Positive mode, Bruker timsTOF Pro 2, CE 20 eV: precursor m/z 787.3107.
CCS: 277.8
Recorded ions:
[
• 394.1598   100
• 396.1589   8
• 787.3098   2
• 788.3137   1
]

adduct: [2M+H]+
formula: C22H23N3O2S
